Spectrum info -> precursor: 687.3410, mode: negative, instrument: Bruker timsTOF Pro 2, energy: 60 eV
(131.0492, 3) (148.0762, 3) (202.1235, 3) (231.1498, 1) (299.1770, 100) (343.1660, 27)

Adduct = [2M-H]-
Neutral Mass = 344.1736
Formula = C19H24N2O4
Precursor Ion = C38H47N4O8-
Fragments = 343.1660 C19H23N2O4-, 299.1770 C18H23N2O2-, 202.1235 C13H16NO-
Smiles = O=C(CCc1ccccc1C(=O)O)NC1CCN(C(=O)C2CC2)CC1
